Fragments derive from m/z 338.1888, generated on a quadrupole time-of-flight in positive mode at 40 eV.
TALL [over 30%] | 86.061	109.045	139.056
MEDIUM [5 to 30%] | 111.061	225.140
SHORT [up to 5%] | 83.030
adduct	[M+H]+
formula	C17H24FN3O3
smiles	COc1ccc(F)cc1CN1CCN(C(=O)C2COCCN2)CC1
